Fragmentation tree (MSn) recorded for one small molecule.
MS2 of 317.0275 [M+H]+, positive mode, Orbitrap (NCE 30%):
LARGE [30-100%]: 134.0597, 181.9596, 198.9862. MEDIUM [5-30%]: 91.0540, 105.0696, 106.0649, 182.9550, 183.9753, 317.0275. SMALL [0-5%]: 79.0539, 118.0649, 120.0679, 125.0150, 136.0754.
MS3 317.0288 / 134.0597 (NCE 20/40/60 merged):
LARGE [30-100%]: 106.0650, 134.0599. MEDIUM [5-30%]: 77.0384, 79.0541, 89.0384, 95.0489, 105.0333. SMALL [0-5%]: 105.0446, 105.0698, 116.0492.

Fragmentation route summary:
C15H14BrN2O+, minus C7H6BrN gives C8H8NO+
Formula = C15H13BrN2O
Smiles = c1cc(Br)ccc1C=NNC(=O)Cc1ccccc1
Name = N'-(4-bromobenzylidene)-2-phenylacetohydrazide
